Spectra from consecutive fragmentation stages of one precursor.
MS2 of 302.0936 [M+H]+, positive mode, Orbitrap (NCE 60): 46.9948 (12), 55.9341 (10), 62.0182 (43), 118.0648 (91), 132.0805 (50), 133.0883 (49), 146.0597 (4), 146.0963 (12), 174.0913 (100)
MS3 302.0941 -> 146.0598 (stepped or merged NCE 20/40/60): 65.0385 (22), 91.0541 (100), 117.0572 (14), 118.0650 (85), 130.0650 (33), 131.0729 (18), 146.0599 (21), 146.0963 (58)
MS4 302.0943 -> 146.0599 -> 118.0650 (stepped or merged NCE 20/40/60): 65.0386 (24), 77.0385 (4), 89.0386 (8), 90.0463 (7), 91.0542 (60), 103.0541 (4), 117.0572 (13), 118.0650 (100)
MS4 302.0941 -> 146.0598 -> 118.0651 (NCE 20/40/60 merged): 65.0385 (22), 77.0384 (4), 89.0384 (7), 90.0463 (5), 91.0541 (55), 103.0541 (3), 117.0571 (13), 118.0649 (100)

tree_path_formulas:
C17H17ClNO2+ -(C8H9ClO)-> C9H8NO+ -(CO)-> C8H8N+
C17H17ClNO2+ -(C8H9ClO)-> C9H8NO+ -(CO)-> C8H8N+
1. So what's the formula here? C17H16ClNO2
2. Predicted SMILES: O=C(COc1ccccc1Cl)N1CCCc2ccccc21
